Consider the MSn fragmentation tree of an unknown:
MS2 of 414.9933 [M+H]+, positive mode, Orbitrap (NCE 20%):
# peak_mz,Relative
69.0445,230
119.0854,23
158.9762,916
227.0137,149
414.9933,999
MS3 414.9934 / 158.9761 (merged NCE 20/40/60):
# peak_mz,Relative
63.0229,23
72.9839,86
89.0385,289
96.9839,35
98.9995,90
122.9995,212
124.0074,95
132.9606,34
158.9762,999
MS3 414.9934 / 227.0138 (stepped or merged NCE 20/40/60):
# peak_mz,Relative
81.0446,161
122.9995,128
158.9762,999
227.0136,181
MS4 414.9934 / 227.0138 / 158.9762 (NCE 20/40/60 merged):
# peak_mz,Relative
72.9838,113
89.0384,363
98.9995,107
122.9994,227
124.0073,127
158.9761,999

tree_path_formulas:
C18H15Cl4N2O+, minus C11H10Cl2N2O gives C7H5Cl2+
C18H15Cl4N2O+, minus C8H6Cl2O gives C10H9Cl2N2+, minus C3H4N2 gives C7H5Cl2+
FORMULA	C18H14Cl4N2O
NAME	Isoconazole
SMILES	Clc1ccc(C(Cn2ccnc2)OCc2c(Cl)cccc2Cl)c(Cl)c1
